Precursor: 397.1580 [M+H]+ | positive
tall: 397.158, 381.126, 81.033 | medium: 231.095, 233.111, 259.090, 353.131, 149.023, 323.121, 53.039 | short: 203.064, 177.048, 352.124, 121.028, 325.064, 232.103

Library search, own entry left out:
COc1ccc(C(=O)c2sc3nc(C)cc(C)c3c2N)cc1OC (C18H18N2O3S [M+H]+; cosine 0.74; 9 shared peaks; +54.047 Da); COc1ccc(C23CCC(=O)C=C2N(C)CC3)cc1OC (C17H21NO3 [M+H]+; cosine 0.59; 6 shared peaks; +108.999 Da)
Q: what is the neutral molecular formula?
C22H24N2O3S
Which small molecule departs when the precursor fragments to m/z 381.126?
CH4
Any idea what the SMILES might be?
CCC1CCc2nc3sc(C(=O)c4cc(OC)ccc4OC)c(N)c3cc2C1
Instrument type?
Orbitrap ID-X, MSn scans merged into one pseudo-MS2
Which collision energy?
stepped or merged NCE 20/40/60
